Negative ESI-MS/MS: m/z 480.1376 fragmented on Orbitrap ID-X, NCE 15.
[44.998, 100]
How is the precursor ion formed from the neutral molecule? [M+HCOO]-. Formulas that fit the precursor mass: C24H19F2N3O3 (-0.1 ppm), C18H24ClF6NO2 (-1.3 ppm), C15H25ClF3N3O6 (+2.3 ppm); 106 CHNOPSFCl formulas within 5 ppm. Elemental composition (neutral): C24H19F2N3O3. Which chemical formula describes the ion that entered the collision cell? C25H20F2N3O5-. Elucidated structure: Cc1noc2nc(-c3ccc(F)cc3)cc(C(=O)N3CCOC(c4cccc(F)c4)C3)c12. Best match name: 2-(3-fluorophenyl)-4-[6-(4-fluorophenyl)-3-methyl-[1,2]oxazolo[5,4-b]pyridine-4-carbonyl]morpholine.
